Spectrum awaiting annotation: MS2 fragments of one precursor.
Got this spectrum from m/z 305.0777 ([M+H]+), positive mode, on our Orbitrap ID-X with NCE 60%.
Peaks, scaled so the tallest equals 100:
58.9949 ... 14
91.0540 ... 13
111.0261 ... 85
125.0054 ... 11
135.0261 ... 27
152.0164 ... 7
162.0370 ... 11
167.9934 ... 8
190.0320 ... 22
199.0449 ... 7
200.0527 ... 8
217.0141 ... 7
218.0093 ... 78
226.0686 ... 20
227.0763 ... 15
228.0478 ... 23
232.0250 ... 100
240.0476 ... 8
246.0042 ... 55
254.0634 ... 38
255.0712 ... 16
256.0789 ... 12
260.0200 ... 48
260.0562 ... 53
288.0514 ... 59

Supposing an [M+H]+ ion, M works out to 305.0777 - 1.0073 = 304.0704 Da.
30 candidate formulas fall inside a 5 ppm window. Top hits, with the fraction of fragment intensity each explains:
C15H16N2OS2 +0.1 ppm, 100%
C9H15F3N2O4S -0.1 ppm, 91%
C11H13FN2O7 -0.8 ppm, 57%
C7H9F5N6O2 -1.0 ppm, 56%
Formula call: C15H16N2OS2 | +0.1 ppm | RDBE 9
Explained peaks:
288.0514 C15H14NOS2+, loss of ammonia (H3N)
260.0562 C14H14NS2+, loss of formamide (or NH3 + CO) (CH3NO)
260.0200 C13H10NOS2+, loss of C2H7N
246.0042 C12H8NOS2+, loss of C3H9N
232.0250 C12H10NS2+, loss of C3H7NO
218.0093 C11H8NS2+, loss of C4H9NO
190.0320 C10H8NOS+, loss of C5H9NS
162.0370 C9H8NS+, loss of C6H9NOS
135.0261 C8H7S+, loss of C7H10N2OS
Bond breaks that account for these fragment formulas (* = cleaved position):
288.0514 *C(=O)c1c(N=Cc2ccc(C)s2)sc2c1CCCC2
260.0562 *c1c(N=Cc2ccc(C)s2)sc2c1CCCC2
190.0320 *C=Nc1sc2c(c1C(*)=O)CCCC2
162.0370 *C=Nc1sc2c(c1*)CCCC2
Structure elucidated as Cc1ccc(C=Nc2sc3c(c2C(N)=O)CCCC3)s1; its formula is C15H16N2OS2.
Spatial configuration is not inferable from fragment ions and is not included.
